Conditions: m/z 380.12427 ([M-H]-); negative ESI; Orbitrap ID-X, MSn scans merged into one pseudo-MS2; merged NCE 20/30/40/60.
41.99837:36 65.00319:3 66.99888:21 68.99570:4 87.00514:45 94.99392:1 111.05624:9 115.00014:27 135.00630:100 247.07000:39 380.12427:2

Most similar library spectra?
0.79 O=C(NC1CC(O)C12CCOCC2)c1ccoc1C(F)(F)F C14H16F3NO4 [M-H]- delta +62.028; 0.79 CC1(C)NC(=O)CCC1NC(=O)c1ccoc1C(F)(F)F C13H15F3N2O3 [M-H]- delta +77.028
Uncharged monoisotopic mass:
381.1300
Assigned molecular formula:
C18H18F3N3O3
Which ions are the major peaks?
247.07000 C10H10F3N2O2-; 135.00630 C5H2F3O-; 115.00014 C5HF2O-; 87.00514 C4HF2-; 41.99837 CNO-
Signature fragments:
41.99837 = cyanate
Give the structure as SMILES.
Cc1ccc(NC(=O)N2CCN(C(=O)c3ccoc3C(F)(F)F)CC2)cc1
